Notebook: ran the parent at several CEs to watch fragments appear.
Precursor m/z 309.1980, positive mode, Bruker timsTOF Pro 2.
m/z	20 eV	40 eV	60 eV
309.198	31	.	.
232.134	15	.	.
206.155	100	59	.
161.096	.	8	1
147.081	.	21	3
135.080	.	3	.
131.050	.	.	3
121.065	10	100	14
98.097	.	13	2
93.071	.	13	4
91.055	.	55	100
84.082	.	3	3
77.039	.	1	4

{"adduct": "[M+H]+", "fragments": "232.134 C14H18NO2+, 147.081 C10H11O+, 98.097 C6H12N+", "formula": "C17H25FN2O2", "smiles": "COc1ccccc1CC1CCN(C(=O)NCCCF)CC1", "name": "N-(3-fluoropropyl)-4-[(2-methoxyphenyl)methyl]piperidine-1-carboxamide"}
